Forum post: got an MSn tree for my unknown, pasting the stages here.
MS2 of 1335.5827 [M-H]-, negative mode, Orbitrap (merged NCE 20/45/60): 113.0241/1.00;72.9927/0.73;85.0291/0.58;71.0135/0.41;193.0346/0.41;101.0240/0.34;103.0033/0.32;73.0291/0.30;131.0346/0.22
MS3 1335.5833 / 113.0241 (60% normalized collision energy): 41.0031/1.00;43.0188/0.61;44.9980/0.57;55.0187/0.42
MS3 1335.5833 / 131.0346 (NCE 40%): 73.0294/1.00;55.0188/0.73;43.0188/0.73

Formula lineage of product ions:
C62H95O31-, minus C57H90O28 gives C5H5O3-
C62H95O31-, minus C57H88O27 gives C5H7O4-
formula	C62H96O31
class	Terpene glycosides
np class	Terpenoids > Triterpenoids
name	Herniariasaponin 3
smiles	CC(=O)OC1C(C)OC(OC(=O)C23CCC(C)(C)CC2C2=CCC4C5(C)CC(O)C(OC6OC(C(=O)O)C(O)C(O)C6O)C(C)(C(=O)O)C5CCC4(C)C2(C)CC3)C(OC2OC(C)C(O)C(OC3OC(CO)C(O)C(O)C3O)C2O)C1OC1OC(CO)C(O)C(O)C1O
